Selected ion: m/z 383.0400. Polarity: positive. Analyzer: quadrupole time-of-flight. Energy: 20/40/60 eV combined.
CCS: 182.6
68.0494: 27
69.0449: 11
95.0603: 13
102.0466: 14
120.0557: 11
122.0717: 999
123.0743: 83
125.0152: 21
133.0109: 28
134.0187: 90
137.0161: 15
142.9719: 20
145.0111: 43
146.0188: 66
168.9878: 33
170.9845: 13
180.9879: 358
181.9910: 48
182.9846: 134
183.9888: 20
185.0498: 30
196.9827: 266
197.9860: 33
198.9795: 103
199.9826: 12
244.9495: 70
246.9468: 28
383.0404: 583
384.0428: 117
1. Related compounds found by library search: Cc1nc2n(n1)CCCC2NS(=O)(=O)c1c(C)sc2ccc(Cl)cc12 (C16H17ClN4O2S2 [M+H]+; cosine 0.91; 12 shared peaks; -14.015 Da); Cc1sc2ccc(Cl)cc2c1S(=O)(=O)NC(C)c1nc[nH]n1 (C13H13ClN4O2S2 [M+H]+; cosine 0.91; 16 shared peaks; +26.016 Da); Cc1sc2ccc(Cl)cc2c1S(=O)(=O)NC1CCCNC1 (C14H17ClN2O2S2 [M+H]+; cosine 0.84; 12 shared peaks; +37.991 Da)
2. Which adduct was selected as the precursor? [M+H]+
3. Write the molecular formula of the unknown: C15H15ClN4O2S2
4. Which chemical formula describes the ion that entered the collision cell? C15H16ClN4O2S2+
5. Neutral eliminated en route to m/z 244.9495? C6H10N4
6. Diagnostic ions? 125.0152 = chlorobenzyl
7. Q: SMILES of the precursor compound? Cc1sc2ccc(Cl)cc2c1S(=O)(=O)NC1CCCn2ncnc21
8. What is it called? 5-chloro-2-methyl-N-{5H,6H,7H,8H-[1,2,4]triazolo[1,5-a]pyridin-8-yl}-1-benzothiophene-3-sulfonamide
